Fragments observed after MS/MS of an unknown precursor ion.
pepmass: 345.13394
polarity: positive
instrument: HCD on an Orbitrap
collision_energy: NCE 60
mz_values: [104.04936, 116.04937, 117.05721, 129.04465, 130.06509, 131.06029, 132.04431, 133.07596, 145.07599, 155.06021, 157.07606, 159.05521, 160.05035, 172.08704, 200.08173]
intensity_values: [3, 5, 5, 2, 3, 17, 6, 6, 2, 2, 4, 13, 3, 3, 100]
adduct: [M+H]+
formula: C20H16N4O2
smiles: Cc1cc(NC(=O)c2cc(-c3ccccc3)on2)n(-c2ccccc2)n1
